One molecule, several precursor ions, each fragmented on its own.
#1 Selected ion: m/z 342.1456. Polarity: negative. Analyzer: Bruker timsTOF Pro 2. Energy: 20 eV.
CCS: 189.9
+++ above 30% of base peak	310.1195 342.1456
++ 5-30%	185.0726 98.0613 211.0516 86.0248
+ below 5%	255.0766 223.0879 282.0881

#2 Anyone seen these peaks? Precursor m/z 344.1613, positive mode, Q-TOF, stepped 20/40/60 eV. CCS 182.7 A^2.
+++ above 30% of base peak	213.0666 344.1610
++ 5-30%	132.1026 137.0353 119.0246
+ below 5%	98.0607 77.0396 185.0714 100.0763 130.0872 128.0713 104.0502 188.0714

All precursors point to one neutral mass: 343.1529 from 342.1456 as [M-H]-; 343.1540 from 344.1613 as [M+H]+.
What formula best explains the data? C18H21N3O4. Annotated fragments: from the [M-H]- precursor, 310.1195 C17H16N3O3-; 211.0516 C12H7N2O2-; 185.0726 C11H9N2O-; 98.0613 C5H8NO-; 86.0248 C3H4NO2-. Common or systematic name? 3-(methoxymethyl)-N-(2-phenoxypyridin-4-yl)morpholine-4-carboxamide. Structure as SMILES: O=C(Nc1ccnc(Oc2ccccc2)c1)N1CCOCC1COC.
